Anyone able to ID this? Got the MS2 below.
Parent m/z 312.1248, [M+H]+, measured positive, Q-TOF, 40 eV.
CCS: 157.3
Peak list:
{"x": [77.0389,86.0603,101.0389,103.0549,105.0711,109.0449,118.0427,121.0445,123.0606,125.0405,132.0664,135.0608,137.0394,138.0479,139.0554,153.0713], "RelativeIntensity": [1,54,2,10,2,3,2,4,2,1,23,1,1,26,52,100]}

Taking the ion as [M+H]+, the neutral mass is 312.1248 - 1.0073 = 311.1175 Da.
Taking C15H18FNO5 from the 38 candidates at 10 ppm (+2.0 ppm error, RDBE 7).
Product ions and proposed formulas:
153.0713 C9H10FO+, loss of C6H9NO4
139.0554 C8H8FO+, loss of C7H11NO4
138.0479 C8H7FO+, loss of C7H12NO4
132.0664 C5H10NO3+, loss of C10H9FO2
121.0445 C8H6F+, loss of C7H13NO5
86.0603 C4H8NO+, loss of C11H11FO4
Matched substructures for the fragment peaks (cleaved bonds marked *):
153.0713 *CCc1cccc(OC)c1F
139.0554 *Cc1cccc(OC)c1F
138.0479 *Cc1cccc(OC)c1F
132.0664 *N1CCOC(C(=O)O)C1
Spectrum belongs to 4-[3-(2-fluoro-3-methoxyphenyl)propanoyl]morpholine-2-carboxylic acid (C15H18FNO5); structure given as COc1cccc(CCC(=O)N2CCOC(C(=O)O)C2)c1F.
